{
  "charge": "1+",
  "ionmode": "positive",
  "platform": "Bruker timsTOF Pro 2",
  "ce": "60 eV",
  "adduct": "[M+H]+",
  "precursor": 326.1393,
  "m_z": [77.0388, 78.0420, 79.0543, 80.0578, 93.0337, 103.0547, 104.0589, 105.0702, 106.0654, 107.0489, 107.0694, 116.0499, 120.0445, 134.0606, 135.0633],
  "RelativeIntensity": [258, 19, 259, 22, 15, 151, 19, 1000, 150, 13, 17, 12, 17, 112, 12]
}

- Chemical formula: C19H19NO4
- What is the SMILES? c1ccc2c(c1)OC(C(=O)OC)CN2C(=O)Cc1ccc(C)cc1
